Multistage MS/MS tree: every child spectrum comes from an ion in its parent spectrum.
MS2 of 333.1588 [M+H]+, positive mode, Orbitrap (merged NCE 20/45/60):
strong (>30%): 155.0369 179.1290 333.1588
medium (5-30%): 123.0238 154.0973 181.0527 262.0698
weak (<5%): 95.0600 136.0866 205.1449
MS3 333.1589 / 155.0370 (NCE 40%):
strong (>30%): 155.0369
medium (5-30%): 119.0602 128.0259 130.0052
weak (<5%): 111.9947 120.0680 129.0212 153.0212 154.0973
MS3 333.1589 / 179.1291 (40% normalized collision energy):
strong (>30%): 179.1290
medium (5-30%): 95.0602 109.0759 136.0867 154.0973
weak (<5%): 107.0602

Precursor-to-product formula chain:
C16H22ClN6+, minus C9H14N4 gives C7H8ClN2+
C16H22ClN6+, minus C7H7ClN2 gives C9H15N4+
{"formula": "C16H21ClN6", "smiles": "Cc1cc(N(C)C)nc(N2CCN(c3ccc(Cl)cn3)CC2)n1", "name": "2-[4-(5-chloropyridin-2-yl)piperazin-1-yl]-N,N,6-trimethylpyrimidin-4-amine"}
